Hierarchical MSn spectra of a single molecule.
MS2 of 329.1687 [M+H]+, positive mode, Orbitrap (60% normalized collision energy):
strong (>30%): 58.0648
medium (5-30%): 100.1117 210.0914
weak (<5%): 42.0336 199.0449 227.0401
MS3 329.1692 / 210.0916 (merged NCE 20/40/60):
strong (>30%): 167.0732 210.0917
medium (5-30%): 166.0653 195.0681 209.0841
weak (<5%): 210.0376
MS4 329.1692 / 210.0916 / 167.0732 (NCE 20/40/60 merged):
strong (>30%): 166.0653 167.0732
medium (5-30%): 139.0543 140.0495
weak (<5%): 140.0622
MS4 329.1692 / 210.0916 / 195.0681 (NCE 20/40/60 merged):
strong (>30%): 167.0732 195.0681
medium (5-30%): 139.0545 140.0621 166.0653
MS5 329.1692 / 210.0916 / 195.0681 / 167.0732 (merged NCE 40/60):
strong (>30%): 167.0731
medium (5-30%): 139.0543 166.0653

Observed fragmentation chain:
C19H25N2OS+, minus C5H13NS gives C14H12NO+, minus C2H3O gives C12H9N+
C19H25N2OS+, minus C5H13NS gives C14H12NO+, minus CH3 gives C13H9NO+, minus CO gives C12H9N+
- Chemical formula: C19H24N2OS
- Classification: Phenothiazines
- Deduced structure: COc1ccc2c(c1)N(CC(C)CN(C)C)c1ccccc1S2
- State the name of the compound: Levomepromazine
